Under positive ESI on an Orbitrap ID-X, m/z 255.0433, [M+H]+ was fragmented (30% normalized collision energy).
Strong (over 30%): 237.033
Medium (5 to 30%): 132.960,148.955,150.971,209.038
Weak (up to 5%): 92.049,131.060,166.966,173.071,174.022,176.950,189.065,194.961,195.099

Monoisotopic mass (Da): 254.0361. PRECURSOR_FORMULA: C10H11N2O4S+. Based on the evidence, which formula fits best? C10H10N2O4S. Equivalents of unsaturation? 7. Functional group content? carboxylic acid; aniline nitrogen; sulfonamide; benzene ring. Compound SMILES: O=C(O)CCC1=NS(=O)(=O)c2ccccc2N1.
